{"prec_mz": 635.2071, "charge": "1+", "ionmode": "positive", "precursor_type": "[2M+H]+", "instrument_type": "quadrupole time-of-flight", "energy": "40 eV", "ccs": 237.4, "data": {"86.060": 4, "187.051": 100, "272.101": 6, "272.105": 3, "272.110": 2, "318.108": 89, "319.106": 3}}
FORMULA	C15H15N3O5
FRAGMENTS	318.108 C15H16N3O5+, 187.051 C10H7N2O2+, 86.060 C4H8NO+
SMILES	Cc1noc(-c2ccc(C(=O)N3CCOC(C(=O)O)C3)cc2)n1
